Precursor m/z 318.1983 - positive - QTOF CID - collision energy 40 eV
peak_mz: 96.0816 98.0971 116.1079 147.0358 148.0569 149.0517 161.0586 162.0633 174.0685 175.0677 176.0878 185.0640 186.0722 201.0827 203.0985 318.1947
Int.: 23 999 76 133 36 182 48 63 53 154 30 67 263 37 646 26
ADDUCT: [M+H]+
CANDIDATE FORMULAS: C20H28ClN (0.0 ppm), C10H26ClF2N7 (+1.2 ppm), C18H24FN3O (+2.2 ppm), C12H26F3N3O3 (-5.1 ppm), C11H21F2N9 (+7.0 ppm); 16 CHNOPSFCl formulas within 10 ppm
FORMULA: C18H24FN3O
RDBE: 8
SMILES: N#Cc1cc(F)ccc1N1CCC(OCCN2CCCC2)CC1
